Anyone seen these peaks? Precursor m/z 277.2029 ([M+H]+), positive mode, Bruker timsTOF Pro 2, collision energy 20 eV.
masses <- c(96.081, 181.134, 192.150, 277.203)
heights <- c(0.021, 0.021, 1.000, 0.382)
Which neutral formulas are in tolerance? C15H24N4O (+2.2 ppm), C15H32S2 (+3.9 ppm), C8H21FN10 (+7.8 ppm), C12H28N4OS (-10.0 ppm); 8 CHNOPSFCl formulas within 10 ppm. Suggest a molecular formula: C15H24N4O. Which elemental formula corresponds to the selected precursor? C15H25N4O+. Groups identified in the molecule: amide; tertiary amine; piperidine; pyrazole. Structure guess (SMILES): CC(C(=O)NC1CC1)N1CCC(c2ccnn2C)CC1.
